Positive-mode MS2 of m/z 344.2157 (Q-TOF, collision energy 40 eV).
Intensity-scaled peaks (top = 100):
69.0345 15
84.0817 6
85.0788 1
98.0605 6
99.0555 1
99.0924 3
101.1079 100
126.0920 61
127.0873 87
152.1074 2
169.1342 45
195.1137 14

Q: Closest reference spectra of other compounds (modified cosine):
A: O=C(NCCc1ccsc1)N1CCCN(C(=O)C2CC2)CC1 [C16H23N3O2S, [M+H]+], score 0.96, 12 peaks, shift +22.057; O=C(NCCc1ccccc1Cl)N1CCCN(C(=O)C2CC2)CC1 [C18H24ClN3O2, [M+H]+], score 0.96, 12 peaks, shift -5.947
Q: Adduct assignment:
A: [M+H]+
Q: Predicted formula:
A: C17H27F2N3O2
Q: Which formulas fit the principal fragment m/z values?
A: 127.0873 C6H11N2O+; 126.0920 C7H12NO+; 101.1079 C5H13N2+
Q: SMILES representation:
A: C1CCN(C(=O)C2CC2)CCN1C(=O)NCC1CCC(F)(F)CC1
